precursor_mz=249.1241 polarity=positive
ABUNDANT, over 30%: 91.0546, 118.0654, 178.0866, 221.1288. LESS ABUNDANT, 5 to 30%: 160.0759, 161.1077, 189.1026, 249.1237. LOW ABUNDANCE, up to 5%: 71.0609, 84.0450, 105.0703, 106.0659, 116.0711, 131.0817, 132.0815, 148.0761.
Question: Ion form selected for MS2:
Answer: [M+H]+
Question: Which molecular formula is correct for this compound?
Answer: C13H16N2O3
Question: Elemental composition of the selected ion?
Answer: C13H17N2O3+
Question: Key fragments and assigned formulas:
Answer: 221.1288 C12H17N2O2+, 189.1026 C11H13N2O+, 178.0866 C10H12NO2+, 161.1077 C10H13N2+, 160.0759 C10H10NO+, 131.0817 C5H11N2O2+, 118.0654 C8H8N+, 91.0546 C7H7+
Question: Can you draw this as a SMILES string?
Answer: O=C(O)CCN1CCNC(=O)C1c1ccccc1
Question: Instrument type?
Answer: Bruker timsTOF Pro 2
Question: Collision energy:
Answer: stepped 20/40/60 eV
Question: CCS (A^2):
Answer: 155.4
